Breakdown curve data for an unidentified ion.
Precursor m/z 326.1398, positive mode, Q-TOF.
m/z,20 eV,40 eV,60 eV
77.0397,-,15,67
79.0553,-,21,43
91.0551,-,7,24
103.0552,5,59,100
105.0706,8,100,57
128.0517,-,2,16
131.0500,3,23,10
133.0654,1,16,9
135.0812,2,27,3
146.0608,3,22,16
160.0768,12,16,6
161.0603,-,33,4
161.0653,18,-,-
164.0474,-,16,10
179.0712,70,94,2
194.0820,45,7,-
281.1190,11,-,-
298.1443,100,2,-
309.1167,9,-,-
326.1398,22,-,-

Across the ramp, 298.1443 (C18H20NO3+) is the base peak at the low end and 103.0552 (C8H7+) at the high end.
{"adduct": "[M+H]+", "fragments": "298.1443 C18H20NO3+; 194.0820 C10H12NO3+; 179.0712 C10H11O3+; 161.0603 C10H9O2+; 160.0768 C10H10NO+; 146.0608 C9H8NO+; 135.0812 C9H11O+; 133.0654 C9H9O+", "formula": "C19H19NO4", "smiles": "O=C(O)c1ccc(CCNC(=O)C2Cc3ccccc32)c(OC)c1"}
